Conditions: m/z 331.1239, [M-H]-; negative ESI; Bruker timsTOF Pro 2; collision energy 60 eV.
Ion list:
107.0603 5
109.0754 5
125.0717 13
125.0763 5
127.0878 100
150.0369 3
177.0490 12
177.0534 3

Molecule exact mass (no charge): 332.1307. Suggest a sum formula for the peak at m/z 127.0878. C6H11N2O-. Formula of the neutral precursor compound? C16H20N4O2S. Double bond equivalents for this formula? 9. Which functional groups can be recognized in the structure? amide; urea; benzene ring; piperidine; thiazole. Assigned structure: CCc1ccc2nc(NC(=O)N3CCC(C(N)=O)CC3)sc2c1.
